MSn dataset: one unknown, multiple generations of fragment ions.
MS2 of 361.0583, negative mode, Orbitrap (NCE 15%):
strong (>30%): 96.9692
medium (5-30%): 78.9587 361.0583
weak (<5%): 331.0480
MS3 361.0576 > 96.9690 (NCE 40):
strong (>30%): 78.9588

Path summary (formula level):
C16H14N2O6P- -(C16H12N2O2)-> H2O4P-
Adduct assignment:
[M-H]-
What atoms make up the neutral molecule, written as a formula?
C16H15N2O6P
Assigned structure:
O=C1NC(c2ccccc2)(c2ccccc2)C(=O)N1COP(=O)(O)O
What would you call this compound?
Fosphenytoin
